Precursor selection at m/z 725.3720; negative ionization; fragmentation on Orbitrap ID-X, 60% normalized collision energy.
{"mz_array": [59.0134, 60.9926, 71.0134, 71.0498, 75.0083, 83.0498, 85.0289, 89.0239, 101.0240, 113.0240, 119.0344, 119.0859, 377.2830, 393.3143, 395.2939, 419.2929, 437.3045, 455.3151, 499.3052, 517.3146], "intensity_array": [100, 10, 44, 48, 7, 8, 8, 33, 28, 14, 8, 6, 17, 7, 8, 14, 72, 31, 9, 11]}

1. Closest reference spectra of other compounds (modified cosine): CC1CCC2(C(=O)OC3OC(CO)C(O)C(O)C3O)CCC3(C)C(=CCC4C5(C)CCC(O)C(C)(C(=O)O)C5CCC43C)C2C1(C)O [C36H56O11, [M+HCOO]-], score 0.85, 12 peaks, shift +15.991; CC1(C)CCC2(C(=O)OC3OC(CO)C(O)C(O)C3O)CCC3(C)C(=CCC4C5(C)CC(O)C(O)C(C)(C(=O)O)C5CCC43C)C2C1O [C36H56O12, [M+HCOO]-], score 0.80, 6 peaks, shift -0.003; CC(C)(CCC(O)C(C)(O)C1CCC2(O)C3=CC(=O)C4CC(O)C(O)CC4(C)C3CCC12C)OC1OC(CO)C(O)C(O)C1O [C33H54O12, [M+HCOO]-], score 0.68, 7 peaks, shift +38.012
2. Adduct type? [M+HCOO]-
3. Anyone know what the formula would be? C36H56O12
4. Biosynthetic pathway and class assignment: Terpenoids > Triterpenoids > Ursane and Taraxastane triterpenoids
5. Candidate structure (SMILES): CC1CCC2(C(=O)OC3OC(CO)C(O)C(O)C3O)CCC3(C)C(=CCC4C5(C)CC(O)C(O)C(C)(C(=O)O)C5CCC43C)C2C1(C)O
6. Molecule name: Suavissimoside R1
7. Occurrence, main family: Rosaceae
